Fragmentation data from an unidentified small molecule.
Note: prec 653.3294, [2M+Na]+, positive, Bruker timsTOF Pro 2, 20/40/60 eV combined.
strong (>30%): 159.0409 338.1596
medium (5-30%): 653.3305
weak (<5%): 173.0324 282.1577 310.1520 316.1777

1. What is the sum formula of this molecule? C16H21N5O2
2. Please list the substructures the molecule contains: amide
3. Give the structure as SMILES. Cc1cn2nnc(C(=O)NC(C)C3CC4CCC3C4)c2c(=O)[nH]1
4. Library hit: N-(1-{bicyclo[2.2.1]heptan-2-yl}ethyl)-6-methyl-4-oxo-4H,5H-[1,2,3]triazolo[1,5-a]pyrazine-3-carboxamide
